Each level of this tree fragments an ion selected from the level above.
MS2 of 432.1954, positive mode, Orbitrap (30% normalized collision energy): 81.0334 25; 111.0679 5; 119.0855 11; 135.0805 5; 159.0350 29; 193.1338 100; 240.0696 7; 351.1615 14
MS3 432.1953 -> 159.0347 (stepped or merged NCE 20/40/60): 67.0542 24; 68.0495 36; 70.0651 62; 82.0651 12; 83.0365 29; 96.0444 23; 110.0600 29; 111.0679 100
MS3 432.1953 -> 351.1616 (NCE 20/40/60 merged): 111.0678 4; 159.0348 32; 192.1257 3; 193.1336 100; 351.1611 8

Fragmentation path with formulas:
C22H30N3O4S+ -(C16H21N2O2)-> C6H9NO2S+
{"adduct": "[M+H]+", "formula": "C22H29N3O4S", "class": "Organic oxygen compounds > Organooxygen compounds > Ethers", "smiles": "O=C(C[S+]([O-])Cc1ccco1)NCC=CCOc1cc(CN2CCCCC2)ccn1", "name": "lafutidine"}
